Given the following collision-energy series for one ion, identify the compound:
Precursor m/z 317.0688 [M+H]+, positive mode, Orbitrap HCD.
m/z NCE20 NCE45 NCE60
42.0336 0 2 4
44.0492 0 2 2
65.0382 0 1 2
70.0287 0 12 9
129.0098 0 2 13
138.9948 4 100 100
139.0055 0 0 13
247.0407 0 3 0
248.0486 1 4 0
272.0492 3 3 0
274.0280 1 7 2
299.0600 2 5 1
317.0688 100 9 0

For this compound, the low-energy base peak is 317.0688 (C16H14ClN2O3+) and the high-energy base peak is 138.9948 (C7H4ClO+).
formula: C16H13ClN2O3
smiles: O=C(Nc1ccc2c(c1)C(=O)NCCO2)c1cccc(Cl)c1
